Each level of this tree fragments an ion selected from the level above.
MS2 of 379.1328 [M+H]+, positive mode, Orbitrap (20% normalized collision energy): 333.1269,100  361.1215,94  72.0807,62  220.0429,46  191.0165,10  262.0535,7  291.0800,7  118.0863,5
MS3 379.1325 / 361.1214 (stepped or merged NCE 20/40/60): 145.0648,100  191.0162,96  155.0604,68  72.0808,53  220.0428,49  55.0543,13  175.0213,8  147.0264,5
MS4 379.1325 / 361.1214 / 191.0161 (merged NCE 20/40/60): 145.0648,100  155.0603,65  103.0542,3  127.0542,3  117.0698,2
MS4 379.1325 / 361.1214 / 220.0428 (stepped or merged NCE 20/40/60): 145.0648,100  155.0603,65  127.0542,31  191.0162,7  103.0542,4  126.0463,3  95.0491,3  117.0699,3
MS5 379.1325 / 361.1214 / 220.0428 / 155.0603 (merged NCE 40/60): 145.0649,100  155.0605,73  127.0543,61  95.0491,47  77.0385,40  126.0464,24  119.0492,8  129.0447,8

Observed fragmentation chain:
C18H23N2O5S+, minus H2O gives C18H21N2O4S+, minus C8H14N2O2 gives C10H7O2S+
C18H23N2O5S+, minus H2O gives C18H21N2O4S+, minus C7H11NO2 gives C11H10NO2S+
Question: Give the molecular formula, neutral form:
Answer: C18H22N2O5S
Question: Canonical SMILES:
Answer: c1cccc2ccc(S(=O)(=O)NCCC(=O)NCC(C)(C)C(=O)O)cc12
